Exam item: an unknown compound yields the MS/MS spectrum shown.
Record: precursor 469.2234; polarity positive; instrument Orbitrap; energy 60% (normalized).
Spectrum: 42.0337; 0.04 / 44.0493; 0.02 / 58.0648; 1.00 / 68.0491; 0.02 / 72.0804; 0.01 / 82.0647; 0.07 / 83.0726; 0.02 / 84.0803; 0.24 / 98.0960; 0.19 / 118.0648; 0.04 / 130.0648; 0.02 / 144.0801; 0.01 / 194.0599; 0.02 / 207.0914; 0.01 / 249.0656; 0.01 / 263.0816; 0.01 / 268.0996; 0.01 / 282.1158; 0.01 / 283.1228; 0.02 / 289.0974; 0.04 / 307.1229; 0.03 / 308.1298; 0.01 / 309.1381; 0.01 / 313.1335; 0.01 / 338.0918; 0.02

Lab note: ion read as [M+H]+, so M = 469.2234 - 1.0073 = 468.2161 Da.
96 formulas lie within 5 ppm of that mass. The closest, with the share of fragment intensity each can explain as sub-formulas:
C28H28N4O3 0.0 ppm, 100%
C19H30FN8O3P -0.3 ppm, 98%
C20H29F5N4O3 +0.3 ppm, 96%
C21H28N10OS -1.5 ppm, 99%
Final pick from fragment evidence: C28H28N4O3, at 0.0 ppm, RDBE 17.
Main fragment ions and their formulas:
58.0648 C3H8N+, loss of C25H21N3O3; dimethyliminium
42.0337 C2H4N+, loss of C26H25N3O3
Fragmentation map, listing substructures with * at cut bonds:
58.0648 *CN(C)C
What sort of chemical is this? Macrolactams
Best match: Ruboxistaurin (C28H28N4O3), SMILES c12ccccc1c1cn2CCOC(CN(C)C)CCn2cc(c3ccccc32)C2=C1C(=O)NC2=O
